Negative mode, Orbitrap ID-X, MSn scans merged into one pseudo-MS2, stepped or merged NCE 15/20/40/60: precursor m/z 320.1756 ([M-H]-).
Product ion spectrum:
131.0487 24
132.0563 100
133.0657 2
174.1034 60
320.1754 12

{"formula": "C20H23N3O", "smiles": "C=CCc1cccc(CNc2nc3ccccc3n2CCC)c1O"}
